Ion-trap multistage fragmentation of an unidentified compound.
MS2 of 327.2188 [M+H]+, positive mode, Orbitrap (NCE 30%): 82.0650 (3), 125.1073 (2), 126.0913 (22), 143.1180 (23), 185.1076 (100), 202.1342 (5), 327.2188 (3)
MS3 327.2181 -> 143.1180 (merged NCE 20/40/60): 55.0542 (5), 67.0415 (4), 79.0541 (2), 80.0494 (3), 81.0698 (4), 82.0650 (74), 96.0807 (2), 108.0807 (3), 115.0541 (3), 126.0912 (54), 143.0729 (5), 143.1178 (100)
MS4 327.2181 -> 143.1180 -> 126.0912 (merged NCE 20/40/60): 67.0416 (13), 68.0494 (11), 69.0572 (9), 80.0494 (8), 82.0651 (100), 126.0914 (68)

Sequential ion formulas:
C19H27N4O+ -(C12H12N2)-> C7H15N2O+ -(H3N)-> C7H12NO+
FORMULA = C19H26N4O
SMILES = CCC(NC(=O)CCC1CCNC1)c1ncc(-c2ccccc2)[nH]1
